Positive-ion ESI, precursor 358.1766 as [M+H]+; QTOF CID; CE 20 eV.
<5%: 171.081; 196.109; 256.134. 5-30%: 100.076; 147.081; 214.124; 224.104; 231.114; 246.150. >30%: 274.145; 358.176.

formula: C19H23N3O4
fragments: 274.145 C16H20NO3+, 246.150 C15H20NO2+, 224.104 C10H14N3O3+, 147.081 C10H11O+, 100.076 C5H10NO+
smiles: COC1CC(c2nnc(C)o2)N(C(=O)COc2ccc3c(c2)CCC3)C1
